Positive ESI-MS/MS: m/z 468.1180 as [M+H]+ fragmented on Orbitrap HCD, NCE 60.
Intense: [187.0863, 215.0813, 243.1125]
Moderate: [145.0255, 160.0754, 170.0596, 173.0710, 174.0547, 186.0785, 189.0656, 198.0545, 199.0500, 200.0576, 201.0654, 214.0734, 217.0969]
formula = C21H20F3N3O4S
smiles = CCOc1ccc(-c2ccc(=O)n(CCNS(=O)(=O)c3ccccc3C(F)(F)F)n2)cc1
